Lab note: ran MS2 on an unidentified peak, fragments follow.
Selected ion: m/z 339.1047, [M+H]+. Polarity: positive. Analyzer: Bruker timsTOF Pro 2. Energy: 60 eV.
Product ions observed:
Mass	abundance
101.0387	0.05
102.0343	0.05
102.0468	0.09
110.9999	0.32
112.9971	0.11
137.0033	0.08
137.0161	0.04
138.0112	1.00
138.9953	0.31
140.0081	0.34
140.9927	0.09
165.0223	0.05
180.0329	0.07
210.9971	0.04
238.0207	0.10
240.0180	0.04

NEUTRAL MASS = 338.0968
PRECURSOR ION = C15H20ClN4OS+
FRAGMENTS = 238.0207 C10H9ClN3S+, 180.0329 C8H7ClN3+, 165.0223 C6H5N4S+, 110.9999 C6H4Cl+
FORMULA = C15H19ClN4OS
RDBE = 8
GROUPS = amide, thioether, benzene ring, aryl chloride
SMILES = c1ccc(-c2nnc(SCC(=O)NCCC)n2CC)cc1Cl
